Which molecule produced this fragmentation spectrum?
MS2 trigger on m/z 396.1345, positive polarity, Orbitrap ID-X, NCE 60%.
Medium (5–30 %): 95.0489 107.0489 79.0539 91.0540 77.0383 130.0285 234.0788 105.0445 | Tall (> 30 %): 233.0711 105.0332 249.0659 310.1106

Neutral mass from [M+H]+: 396.1345 - 1.0073 = 395.1272 Da.
The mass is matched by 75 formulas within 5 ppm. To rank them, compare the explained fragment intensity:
C24H17N3O3 +0.6 ppm, 100%
C14H15F2N9O3 +1.6 ppm, 100%
C17H22F4NO3P -0.3 ppm, 97%
C11H16F3N9O4 -1.3 ppm, 96%
Equal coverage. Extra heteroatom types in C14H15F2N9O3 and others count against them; C24H17N3O3 stands (+0.6 ppm, RDBE 18).
Key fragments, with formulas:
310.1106 C21H14N2O+, loss of C3H4NO2
249.0659 C15H9N2O2+, loss of C9H9NO
233.0711 C15H9N2O+, loss of C9H9NO2
130.0285 C8H4NO+, loss of C16H14N2O2
107.0489 C7H7O+, loss of C17H11N3O2
105.0332 C7H5O+, loss of C17H13N3O2; benzoyl
91.0540 C7H7+, loss of C17H11N3O3; benzyl/tropylium
79.0539 C6H7+, loss of C18H11N3O3
77.0383 C6H5+, loss of C18H13N3O3; phenyl
Fragment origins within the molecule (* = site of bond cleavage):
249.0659 *C(=O)c1ccccc1-n1c(*)nc2ccccc2c1=O
130.0285 *c1ccccc1C(=O)N(*)C
107.0489 *OC(*)c1ccccc1
91.0540 *C(*)c1ccccc1
Spectrum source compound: CN1C(=O)c2ccccc2-n2c(nc3ccccc3c2=O)C12OC2c1ccccc1, C24H17N3O3.
Isomers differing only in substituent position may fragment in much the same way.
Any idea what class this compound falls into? Pyrimidodiazepines
